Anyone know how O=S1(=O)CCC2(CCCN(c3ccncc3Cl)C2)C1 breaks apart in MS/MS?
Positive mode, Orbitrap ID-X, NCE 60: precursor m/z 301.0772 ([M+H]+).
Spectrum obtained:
30-100%: [114.0105 129.0214 209.0841]
5-30%: [67.0542 81.0698 96.0807 141.0214 173.1075 301.0773]
0-5%: [79.0542 113.0027 127.0183 133.0760 142.0293 145.0760 155.0371]
